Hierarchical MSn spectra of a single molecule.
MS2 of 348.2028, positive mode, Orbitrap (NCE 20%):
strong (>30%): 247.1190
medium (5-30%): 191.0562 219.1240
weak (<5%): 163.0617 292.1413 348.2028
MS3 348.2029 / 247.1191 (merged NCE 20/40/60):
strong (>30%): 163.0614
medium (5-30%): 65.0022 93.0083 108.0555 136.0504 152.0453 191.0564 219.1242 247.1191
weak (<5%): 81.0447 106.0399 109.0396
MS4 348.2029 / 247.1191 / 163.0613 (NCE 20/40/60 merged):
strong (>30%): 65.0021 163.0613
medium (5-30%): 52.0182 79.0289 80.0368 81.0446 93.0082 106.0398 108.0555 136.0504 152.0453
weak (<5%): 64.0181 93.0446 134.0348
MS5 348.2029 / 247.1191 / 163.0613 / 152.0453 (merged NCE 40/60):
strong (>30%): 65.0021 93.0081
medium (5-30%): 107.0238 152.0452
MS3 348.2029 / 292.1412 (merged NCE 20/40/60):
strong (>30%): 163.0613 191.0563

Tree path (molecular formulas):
C17H26N5O3+, minus C5H11NO gives C12H15N4O2+, minus C5H8O gives C7H7N4O+
C17H26N5O3+, minus C4H8 gives C13H18N5O3+
ADDUCT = [M+H]+
FORMULA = C17H25N5O3
SMILES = Cc1nn(CC(=O)NCC2CCCO2)c(=O)c2c1cnn2C(C)(C)C
